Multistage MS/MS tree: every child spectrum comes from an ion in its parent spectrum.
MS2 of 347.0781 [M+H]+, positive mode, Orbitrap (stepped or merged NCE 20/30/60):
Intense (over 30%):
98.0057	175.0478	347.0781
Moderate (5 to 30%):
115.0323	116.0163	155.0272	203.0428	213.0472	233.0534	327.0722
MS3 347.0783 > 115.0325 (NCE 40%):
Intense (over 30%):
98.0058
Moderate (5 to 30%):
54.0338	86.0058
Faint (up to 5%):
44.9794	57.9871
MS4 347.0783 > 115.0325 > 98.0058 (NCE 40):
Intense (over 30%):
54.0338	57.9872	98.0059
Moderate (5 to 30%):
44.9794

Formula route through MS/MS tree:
C13H14F3N4O2S+ -(C9H7F3N2O2)-> C4H7N2S+ -(H3N)-> C4H4NS+
{"formula": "C13H13F3N4O2S", "name": "N-[(1,3-thiazol-2-yl)methyl]-2-[3-(trifluoromethyl)-1H,4H,6H,7H-pyrano[4,3-c]pyrazol-1-yl]acetamide", "smiles": "C(NC(=O)Cn1nc(C(F)(F)F)c2c1CCOC2)c1nccs1"}
